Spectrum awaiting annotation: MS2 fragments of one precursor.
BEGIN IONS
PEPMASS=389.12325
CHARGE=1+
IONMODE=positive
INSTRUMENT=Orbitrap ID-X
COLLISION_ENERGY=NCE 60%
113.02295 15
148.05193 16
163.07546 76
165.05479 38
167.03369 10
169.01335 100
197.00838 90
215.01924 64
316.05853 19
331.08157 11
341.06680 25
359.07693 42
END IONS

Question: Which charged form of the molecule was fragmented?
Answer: [M+H]+
Question: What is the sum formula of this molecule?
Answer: C20H20O8
Question: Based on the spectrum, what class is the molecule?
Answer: Phenylpropanoids and polyketides > Flavonoids > O-methylated flavonoids
Question: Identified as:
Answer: Demethylnobiletin
Question: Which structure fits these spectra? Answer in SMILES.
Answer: COc1ccc(-c2cc(=O)c3c(O)c(OC)c(OC)c(OC)c3o2)cc1OC
